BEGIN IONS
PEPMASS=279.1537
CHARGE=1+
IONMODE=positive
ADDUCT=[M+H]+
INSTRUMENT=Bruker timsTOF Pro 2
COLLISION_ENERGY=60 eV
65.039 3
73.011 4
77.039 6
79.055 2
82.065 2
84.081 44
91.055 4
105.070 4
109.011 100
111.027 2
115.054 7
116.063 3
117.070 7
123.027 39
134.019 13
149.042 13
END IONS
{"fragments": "149.042 C9H9S+; 134.019 C8H6S+; 123.027 C7H7S+; 109.011 C6H5S+; 84.081 C5H10N+; 77.039 C6H5+; 73.011 C3H5S+", "formula": "C15H22N2OS", "rdbe": "6", "smiles": "CC(CSc1ccccc1)C(=O)NC1CCCNC1"}
